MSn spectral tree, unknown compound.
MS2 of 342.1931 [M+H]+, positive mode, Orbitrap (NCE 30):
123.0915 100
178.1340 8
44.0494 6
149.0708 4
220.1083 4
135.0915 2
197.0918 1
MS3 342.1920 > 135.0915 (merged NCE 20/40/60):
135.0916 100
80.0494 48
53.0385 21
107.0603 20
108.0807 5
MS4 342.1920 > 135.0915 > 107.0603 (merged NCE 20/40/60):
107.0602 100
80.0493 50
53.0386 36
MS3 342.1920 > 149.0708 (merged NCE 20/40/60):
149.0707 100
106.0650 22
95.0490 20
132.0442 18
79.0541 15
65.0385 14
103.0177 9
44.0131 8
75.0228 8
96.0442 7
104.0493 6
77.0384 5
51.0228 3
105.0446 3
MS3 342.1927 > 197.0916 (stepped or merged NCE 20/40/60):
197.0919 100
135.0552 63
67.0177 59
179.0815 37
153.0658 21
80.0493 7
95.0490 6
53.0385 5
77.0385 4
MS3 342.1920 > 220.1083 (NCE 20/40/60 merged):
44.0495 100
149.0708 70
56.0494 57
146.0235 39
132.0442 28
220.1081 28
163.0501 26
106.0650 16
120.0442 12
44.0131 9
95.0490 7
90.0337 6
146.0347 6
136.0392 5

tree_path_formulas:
C18H24N5O2+ -(C10H13N3O2)-> C8H11N2+ -(C2H4)-> C6H7N2+
C18H24N5O2+ -(C10H15N3O)-> C8H9N2O+
C18H24N5O2+ -(C7H10N2)-> C11H14N3O2+
formula: C18H23N5O2
smiles: CCn1cnc2c1CCN(C(C)C(=O)Nc1ccc(C(N)=O)cc1)C2
